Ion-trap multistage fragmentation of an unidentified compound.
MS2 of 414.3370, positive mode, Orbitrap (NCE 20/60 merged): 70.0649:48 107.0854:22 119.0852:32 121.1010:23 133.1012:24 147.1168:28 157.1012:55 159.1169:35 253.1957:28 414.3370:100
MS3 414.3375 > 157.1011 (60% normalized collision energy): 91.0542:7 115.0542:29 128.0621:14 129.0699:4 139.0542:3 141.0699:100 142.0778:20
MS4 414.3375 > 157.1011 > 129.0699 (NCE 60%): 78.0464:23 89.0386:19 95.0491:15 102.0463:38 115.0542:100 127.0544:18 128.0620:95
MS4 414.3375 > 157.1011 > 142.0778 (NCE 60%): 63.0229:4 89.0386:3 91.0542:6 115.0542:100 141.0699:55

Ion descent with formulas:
C27H44NO2+ -(C15H31NO2)-> C12H13+ -(C2H4)-> C10H9+
C27H44NO2+ -(C15H31NO2)-> C12H13+ -(CH3)-> C11H10+
- What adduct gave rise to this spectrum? [M+H]+
- What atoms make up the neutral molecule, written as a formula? C27H43NO2
- Compound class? Steroids and steroid derivatives / Steroidal alkaloids
- Enter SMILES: CC1CCC2(NC1)OC1CC3C4CC=C5CC(O)CCC5(C)C4CCC3(C)C1C2C
- Assigned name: solasodine
